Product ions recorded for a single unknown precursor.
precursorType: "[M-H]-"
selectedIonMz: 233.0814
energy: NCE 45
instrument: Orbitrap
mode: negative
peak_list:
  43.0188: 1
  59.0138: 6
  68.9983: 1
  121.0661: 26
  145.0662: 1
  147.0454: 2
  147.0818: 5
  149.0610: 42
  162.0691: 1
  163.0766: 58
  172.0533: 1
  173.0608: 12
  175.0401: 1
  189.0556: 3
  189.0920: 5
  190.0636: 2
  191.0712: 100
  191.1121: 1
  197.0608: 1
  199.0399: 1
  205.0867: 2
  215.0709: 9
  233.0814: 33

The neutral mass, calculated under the [M-H]- assumption, is 233.0814 + 1.0073 = 234.0887 Da.
Mass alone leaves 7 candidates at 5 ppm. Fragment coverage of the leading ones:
C8H15ClN4O2 +1.4 ppm, 99%
C7H15N4O3P +2.1 ppm, 98%
C13H14O4 -2.3 ppm, 99%
C6H11FN6O3 +4.3 ppm, 94%
Fragment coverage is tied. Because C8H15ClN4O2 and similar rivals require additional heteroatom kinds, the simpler C13H14O4 is chosen (-2.3 ppm; RDBE 7).
Interpretation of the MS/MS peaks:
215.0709 C13H11O3-, loss of water (H2O)
191.0712 C11H11O3-, loss of C2H2O
189.0920 C12H13O2-, loss of CO2
173.0608 C11H9O2-, loss of C2H4O2
163.0766 C10H11O2-, loss of C3H2O2
149.0610 C9H9O2-, loss of C4H4O2
121.0661 C8H9O-, loss of C5H4O3
What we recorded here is GTRI-02, with formula C13H14O4 and SMILES CC(=O)c1c(O)cc2c(c1C)C(=O)CC(O)C2.
Biosynthetic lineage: Polyketides > Naphthalenes
Family-level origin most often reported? Streptomycetaceae
